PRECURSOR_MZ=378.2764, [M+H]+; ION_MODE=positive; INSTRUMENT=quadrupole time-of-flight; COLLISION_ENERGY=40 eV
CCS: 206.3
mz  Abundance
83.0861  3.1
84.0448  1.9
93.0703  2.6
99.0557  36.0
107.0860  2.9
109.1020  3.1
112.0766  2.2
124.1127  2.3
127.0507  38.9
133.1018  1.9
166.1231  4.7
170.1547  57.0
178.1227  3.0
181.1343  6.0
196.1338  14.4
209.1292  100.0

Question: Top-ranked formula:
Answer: C21H35N3O3
Question: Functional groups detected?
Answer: lactam; urea; piperidine
Question: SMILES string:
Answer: O=C(NC1CCN(C2CCCCC2)C1=O)N1CCC(C2CCOCC2)CC1
Question: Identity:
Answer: N-(1-cyclohexyl-2-oxopyrrolidin-3-yl)-4-(oxan-4-yl)piperidine-1-carboxamide
